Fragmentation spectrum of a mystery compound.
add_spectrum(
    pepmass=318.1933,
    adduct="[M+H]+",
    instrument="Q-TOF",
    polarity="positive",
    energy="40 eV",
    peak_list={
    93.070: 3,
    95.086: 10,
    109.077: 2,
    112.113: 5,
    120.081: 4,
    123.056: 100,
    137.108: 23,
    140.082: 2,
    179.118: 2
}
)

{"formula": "C16H23N5O2", "smiles": "C1CCCCCC1(NC(=O)c1n[nH]c(C)c1C)c1noc(C)n1"}
